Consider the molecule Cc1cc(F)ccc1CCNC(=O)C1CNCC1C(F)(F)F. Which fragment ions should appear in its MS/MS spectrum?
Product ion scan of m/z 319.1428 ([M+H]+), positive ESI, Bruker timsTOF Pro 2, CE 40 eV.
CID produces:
91.037,3  91.055,3  98.041,6  109.027,4  115.055,9  117.071,13  118.047,3  135.062,3  137.022,17  137.077,100  138.054,63  166.048,40
